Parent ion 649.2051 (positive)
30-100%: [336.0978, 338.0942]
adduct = [2M+Na]+
formula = C15H20ClNO4
instrument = Bruker timsTOF Pro 2
collision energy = 20 eV
ccs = 257.2
